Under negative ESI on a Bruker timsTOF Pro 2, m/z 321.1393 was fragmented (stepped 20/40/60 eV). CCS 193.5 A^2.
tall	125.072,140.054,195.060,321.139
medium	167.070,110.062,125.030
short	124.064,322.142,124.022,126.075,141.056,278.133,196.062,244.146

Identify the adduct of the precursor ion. [M-H]-. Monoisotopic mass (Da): 322.1463. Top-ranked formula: C15H22N4O2S. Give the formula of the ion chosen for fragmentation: C15H21N4O2S-. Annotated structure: CC(C)c1cc(NC(=O)NCc2nc(C(C)(C)C)cs2)no1.
